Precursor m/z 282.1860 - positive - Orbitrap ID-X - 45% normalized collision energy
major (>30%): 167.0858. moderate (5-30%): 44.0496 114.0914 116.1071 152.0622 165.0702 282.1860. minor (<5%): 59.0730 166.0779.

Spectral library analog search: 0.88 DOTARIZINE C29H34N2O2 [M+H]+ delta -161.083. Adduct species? [M+H]+. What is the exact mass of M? 281.1780. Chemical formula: C19H23NO. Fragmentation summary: 167.0858 C13H11+; 116.1071 C6H14NO+; 114.0914 C6H12NO+. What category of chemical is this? Diphenylmethanes. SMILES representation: CN1CCC(OC(c2ccccc2)c2ccccc2)CC1. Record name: diphenylpyraline.
